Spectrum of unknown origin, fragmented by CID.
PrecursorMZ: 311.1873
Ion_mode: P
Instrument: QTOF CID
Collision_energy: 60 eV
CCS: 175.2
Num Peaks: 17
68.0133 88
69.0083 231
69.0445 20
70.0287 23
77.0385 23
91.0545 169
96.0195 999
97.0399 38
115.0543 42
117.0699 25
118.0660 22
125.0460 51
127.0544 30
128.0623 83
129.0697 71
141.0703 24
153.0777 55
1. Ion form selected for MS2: [M+H]+
2. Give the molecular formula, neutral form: C18H22N4O
3. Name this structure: 2-(1-ethyl-1H-1,2,3-triazole-5-carbonyl)-1-phenyl-2-azaspiro[3.4]octane
4. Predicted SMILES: CCn1nncc1C(=O)N1CC2(CCCC2)C1c1ccccc1
